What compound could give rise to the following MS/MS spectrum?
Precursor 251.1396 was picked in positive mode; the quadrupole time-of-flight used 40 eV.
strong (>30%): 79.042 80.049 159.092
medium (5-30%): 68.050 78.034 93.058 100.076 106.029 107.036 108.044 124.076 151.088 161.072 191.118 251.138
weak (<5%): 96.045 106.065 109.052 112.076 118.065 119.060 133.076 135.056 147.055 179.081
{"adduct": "[M+H]+", "formula": "C13H18N2O3", "smiles": "COC1CC(COC)N(C(=O)c2ccncc2)C1"}
